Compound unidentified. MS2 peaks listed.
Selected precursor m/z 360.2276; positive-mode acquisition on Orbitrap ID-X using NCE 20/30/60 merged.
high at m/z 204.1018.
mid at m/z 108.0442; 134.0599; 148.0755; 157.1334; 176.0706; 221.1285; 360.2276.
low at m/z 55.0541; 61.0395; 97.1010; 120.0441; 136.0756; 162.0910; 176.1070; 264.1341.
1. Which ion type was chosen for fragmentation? [M+H]+
2. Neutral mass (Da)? 359.2209
3. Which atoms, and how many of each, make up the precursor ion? C20H30N3O3+
4. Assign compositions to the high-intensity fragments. 221.1285 C12H17N2O2+; 204.1018 C12H14NO2+; 176.0706 C10H10NO2+
5. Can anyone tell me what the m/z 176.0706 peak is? C10H10NO2+
6. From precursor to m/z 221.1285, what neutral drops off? C8H13NO
7. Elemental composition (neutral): C20H29N3O3
8. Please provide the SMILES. CCOc1ccc(N2CC(NC(=O)NC3CCCCC3C)CC2=O)cc1
